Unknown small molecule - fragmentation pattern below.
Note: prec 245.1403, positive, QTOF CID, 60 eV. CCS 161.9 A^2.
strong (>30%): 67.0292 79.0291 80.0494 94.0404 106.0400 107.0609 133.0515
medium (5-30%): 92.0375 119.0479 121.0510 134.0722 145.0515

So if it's [M+H]+, the molecule itself is 245.1403 - 1.0073 = 244.1330 Da.
Formula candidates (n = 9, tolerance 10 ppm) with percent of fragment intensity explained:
C10H17FN4O2 -2.2 ppm, 68%
C13H16N4O +2.5 ppm, 100%
C11H21N2O2P -4.3 ppm, 52%
Formula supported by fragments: C13H16N4O, +2.5 ppm, RDBE 8.
Annotated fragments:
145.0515 C7H5N4+, loss of C6H12O
134.0722 C7H8N3+, loss of C6H9NO
133.0515 C6H5N4+, loss of C7H12O
121.0510 C5H5N4+, loss of C8H12O
106.0400 C5H4N3+, loss of C8H13NO
94.0404 C4H4N3+, loss of C9H13NO
92.0375 C5H4N2+, loss of C8H13N2O
80.0494 C5H6N+, loss of C8H11N3O
79.0291 C4H3N2+, loss of C9H14N2O
The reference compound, CC1CN(c2cc(C#N)ncn2)CC(C2CC2)O1, has the formula C13H16N4O.
